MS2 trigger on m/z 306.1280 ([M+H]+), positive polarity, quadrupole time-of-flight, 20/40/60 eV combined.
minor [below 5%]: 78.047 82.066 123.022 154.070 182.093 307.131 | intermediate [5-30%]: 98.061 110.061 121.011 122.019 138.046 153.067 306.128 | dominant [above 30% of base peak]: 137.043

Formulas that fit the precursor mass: C23H15N (+0.9 ppm), C15H19N3O2S (+3.0 ppm), C7H15F4N7O2 (-5.3 ppm), C8H22ClFN5O2P (+7.7 ppm); 41 CHNOPSFCl formulas within 10 ppm
State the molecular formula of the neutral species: C15H19N3O2S
Fragmentation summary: 153.067 C7H9N2O2+; 137.043 C8H9S+; 122.019 C7H6S+; 121.011 C7H5S+; 110.061 C6H8NO+; 98.061 C5H8NO+
Predicted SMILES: CSc1ccc(CNC(=O)NCc2c(C)noc2C)cc1
